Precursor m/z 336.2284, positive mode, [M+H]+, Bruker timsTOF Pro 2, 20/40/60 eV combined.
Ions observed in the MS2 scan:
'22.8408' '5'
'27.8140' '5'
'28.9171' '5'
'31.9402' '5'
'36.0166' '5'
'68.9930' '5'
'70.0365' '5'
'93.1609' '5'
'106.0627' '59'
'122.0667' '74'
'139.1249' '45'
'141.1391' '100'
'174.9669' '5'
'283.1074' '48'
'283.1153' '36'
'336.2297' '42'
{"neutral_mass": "335.2209", "formula": "C18H29N3O3", "precursor_ion": "C18H30N3O3+", "smiles": "COCCC(NC(=O)N1CCN2CCCCC2C1)c1ccc(C)o1"}
